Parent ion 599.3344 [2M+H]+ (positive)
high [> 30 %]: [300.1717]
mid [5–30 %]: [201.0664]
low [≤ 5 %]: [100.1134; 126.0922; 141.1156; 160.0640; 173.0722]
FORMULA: C17H21N3O2
SMILES: O=C(COc1ccc(-n2cccn2)cc1)N1CCC(C)CC1
INSTRUMENT: Bruker timsTOF Pro 2
COLLISION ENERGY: 20/40/60 eV combined
CCS: 236.9
